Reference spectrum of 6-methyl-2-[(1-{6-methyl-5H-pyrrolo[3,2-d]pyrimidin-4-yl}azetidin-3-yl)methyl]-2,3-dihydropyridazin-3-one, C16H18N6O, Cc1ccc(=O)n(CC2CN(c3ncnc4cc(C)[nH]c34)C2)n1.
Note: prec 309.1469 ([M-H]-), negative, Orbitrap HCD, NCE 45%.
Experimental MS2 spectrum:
# Peak m/z,Rel. Int.,Ion
309.1458,2,C16H17N6O-
199.0979,11,C11H11N4-
159.0667,100,C8H7N4-
157.0511,3,C8H5N4-
147.0669,7,C7H7N4-
132.0560,4,C7H6N3-
109.0401,27,C5H5N2O-
